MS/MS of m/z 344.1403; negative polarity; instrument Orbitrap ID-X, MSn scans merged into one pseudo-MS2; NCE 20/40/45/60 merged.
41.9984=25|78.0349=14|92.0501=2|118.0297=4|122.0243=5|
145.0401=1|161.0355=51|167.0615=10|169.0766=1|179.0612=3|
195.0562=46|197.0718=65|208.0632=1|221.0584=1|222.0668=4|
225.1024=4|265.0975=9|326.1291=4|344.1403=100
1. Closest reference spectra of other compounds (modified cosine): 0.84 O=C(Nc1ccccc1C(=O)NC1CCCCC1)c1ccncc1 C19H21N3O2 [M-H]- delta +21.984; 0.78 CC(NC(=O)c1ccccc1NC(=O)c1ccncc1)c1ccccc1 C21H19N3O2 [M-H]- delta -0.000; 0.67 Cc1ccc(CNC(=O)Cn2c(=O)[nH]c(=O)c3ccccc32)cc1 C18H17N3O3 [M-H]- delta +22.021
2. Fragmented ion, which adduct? [M-H]-
3. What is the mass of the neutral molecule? 345.1477
4. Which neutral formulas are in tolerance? C21H19N3O2 (-0.4 ppm), C11H25F2N5OS2 (+2.1 ppm), C11H25FN3O6P (+3.1 ppm); 29 CHNOPSFCl formulas within 5 ppm
5. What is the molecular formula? C21H19N3O2
6. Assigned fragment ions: 197.0718 C12H9N2O-; 195.0562 C12H7N2O-; 161.0355 C8H5N2O2-; 78.0349 C5H4N-; 41.9984 CNO-
7. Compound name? N-(2-{[(1-phenylethyl)amino]carbonyl}phenyl)nicotinamide
8. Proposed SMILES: CC(NC(=O)c1ccccc1NC(=O)c1cccnc1)c1ccccc1
